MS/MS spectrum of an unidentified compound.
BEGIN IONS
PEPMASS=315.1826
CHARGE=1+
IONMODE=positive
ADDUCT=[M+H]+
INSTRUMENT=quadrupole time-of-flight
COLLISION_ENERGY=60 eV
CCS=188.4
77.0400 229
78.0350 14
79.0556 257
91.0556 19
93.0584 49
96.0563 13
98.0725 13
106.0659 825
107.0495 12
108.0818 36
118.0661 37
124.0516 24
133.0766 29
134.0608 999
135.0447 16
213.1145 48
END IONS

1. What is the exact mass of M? 314.1743
2. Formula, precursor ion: C17H23N4O2+
3. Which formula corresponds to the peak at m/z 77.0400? C6H5+
4. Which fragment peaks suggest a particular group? 77.0400 = phenyl
5. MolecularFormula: C17H22N4O2
6. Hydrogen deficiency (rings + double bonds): 9
7. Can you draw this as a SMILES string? c1(C)cc(NC(=O)c2ccc(NC(=O)CC(C)C)c(C)c2)[nH]n1
